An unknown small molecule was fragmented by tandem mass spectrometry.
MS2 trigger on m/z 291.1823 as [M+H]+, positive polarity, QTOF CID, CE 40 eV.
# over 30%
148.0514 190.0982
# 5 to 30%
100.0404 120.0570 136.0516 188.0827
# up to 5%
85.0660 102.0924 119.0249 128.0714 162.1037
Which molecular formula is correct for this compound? C15H22N4O2. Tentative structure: COC1CCN(C(=O)Nc2cccnc2N2CCCC2)C1.
